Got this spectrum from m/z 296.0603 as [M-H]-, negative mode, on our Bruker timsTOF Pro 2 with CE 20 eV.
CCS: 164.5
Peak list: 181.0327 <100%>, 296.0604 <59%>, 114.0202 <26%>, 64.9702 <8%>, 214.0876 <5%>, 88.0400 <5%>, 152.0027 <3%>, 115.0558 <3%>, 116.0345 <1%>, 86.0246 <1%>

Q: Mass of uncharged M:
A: 297.0671
Q: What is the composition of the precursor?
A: C13H14NO5S-
Q: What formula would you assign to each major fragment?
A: 181.0327 C9H9O2S-, 152.0027 C3H6NO4S-, 114.0202 C4H4NO3-, 88.0400 C3H6NO2-, 64.9702 HO2S-
Q: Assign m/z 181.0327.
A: C9H9O2S-
Q: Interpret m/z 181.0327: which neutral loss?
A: C4H5NO3
Q: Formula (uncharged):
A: C13H15NO5S
Q: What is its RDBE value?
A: 7
Q: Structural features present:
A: carboxylic acid, alcohol, sulfonamide, benzene ring
Q: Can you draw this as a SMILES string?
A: O=C(O)C1(O)CN(S(=O)(=O)C2Cc3ccccc3C2)C1
